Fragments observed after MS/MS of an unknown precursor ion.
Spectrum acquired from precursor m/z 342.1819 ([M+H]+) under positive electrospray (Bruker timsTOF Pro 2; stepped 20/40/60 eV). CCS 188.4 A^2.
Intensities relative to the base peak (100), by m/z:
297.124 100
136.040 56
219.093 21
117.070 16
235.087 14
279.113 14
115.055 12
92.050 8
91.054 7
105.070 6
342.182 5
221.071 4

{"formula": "C19H23N3O3", "smiles": "COC(=O)c1cccc(C(=O)NCC(c2ccc(C)cc2)N(C)C)n1"}
